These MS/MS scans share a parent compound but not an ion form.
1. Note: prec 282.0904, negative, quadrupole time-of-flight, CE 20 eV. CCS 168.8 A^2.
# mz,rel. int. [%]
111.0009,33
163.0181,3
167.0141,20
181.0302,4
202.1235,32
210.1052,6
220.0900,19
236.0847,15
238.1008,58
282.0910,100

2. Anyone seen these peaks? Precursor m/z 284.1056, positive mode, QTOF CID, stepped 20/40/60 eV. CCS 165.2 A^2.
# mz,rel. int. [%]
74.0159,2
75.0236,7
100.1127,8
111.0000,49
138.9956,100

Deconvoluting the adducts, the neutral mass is 283.0977 from 282.0904 as [M-H]-; 283.0983 from 284.1056 as [M+H]+.
1. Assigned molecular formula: C14H18ClNO3
2. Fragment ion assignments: from the [M+H]+ precursor, 138.9956 C7H4ClO+, 111.0000 C6H4Cl+, 100.1127 C6H14N+, 75.0236 C6H3+
3. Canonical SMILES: CC(C)(C)CN(CC(=O)O)C(=O)c1ccc(Cl)cc1
